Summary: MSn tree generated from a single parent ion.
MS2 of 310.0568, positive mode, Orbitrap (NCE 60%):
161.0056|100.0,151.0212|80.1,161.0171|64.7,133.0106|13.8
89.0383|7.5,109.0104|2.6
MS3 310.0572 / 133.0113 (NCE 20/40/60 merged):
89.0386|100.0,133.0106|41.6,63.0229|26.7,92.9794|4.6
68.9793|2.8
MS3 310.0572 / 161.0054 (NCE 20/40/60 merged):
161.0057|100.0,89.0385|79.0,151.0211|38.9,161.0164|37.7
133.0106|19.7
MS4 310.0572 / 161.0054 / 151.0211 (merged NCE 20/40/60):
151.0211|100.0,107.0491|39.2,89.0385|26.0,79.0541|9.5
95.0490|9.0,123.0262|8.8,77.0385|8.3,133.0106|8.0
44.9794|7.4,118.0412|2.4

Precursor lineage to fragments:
C14H16NO3S2+, minus C6H11NO3S gives C8H5S+
C14H16NO3S2+, minus C5H11NO2S gives C9H5OS+
ADDUCT: [M+H]+
FORMULA: C14H15NO3S2
SMILES: CS(=O)(=O)C1CCN(C(=O)c2ccc3sccc3c2)C1
